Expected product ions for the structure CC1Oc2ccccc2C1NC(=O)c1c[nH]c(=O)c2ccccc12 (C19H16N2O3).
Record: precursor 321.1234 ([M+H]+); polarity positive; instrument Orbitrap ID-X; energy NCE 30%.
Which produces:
peaks = [(189.0658,1.00,"C10H9N2O2+"),(133.0646,0.34,"C9H9O+"),(172.0393,0.28,"C10H6NO2+"),(105.0697,0.08,"C8H9+"),(146.0599,0.08,"C9H8NO+"),(321.1233,0.02,"C19H17N2O3+")]
